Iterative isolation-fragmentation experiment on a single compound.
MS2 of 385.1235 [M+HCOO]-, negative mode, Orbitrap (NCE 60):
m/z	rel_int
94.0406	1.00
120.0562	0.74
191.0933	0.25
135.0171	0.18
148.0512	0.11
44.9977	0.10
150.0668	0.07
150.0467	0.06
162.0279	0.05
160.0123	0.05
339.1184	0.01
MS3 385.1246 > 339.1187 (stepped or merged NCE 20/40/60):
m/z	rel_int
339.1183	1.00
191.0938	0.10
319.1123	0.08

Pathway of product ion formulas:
C15H16F3N6O3- -(CH2O2)-> C14H14F3N6O-
Q: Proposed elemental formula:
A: C14H15F3N6O
Q: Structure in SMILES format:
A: O=C(C1CCc2n[nH]nc2C1)N1CCn2c(cnc2C(F)(F)F)C1
